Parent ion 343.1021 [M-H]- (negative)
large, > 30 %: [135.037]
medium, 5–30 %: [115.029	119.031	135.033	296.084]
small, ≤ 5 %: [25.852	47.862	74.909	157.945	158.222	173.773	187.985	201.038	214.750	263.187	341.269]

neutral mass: 344.1085
formula: C17H14F2N4O2
fragments: 296.084 C16H11FN3O2-
groups: amide, methoxy, benzene ring, aryl fluoride
smiles: c1cc(OC)ccc1-c1nc(CNC(=O)c2c(F)cccc2F)n[nH]1
instrument: Bruker timsTOF Pro 2
collision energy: 40 eV
ccs: 195.3
